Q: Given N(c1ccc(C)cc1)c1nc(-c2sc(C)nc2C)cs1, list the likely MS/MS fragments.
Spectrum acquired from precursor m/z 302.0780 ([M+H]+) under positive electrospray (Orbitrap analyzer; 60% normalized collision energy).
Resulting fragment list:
strong (>30%): 128.9829 85.0107 112.0217
medium (5-30%): 70.9950 106.0652 133.0764 143.9940 44.9794
